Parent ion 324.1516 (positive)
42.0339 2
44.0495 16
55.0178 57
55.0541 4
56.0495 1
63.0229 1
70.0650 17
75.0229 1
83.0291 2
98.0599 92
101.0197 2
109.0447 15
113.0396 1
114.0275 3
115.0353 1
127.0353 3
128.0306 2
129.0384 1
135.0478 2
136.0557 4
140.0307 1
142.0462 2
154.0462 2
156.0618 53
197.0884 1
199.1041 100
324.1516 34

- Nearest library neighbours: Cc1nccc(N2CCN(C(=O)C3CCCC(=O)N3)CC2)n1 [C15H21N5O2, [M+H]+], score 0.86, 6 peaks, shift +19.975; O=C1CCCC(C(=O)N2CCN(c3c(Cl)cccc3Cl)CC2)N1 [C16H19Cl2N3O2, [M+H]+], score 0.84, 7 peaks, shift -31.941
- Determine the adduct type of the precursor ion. [M+H]+
- What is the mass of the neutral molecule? 323.1445
- Formula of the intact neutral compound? C16H19F2N3O2
- Precursor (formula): C16H20F2N3O2+
- SMILES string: O=C1CCCC(C(=O)N2CCN(c3cccc(F)c3F)CC2)N1
- Instrument: Orbitrap ID-X, MSn scans merged into one pseudo-MS2
- Collision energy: NCE 20/30/40/60 merged
